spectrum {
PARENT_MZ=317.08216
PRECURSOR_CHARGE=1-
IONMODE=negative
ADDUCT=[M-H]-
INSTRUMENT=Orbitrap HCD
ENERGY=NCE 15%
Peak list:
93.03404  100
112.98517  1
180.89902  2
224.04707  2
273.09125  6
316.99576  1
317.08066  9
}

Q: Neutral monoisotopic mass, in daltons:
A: 318.0892
Q: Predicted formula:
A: C20H14O4
Q: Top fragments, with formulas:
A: 273.09125 C19H13O2-, 93.03404 C6H5O-
Q: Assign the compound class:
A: Benzofurans / Benzofuranones
Q: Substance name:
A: phenolphthalein
Q: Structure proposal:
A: O=C1OC(c2ccc(O)cc2)(c2ccc(O)cc2)c2ccccc21
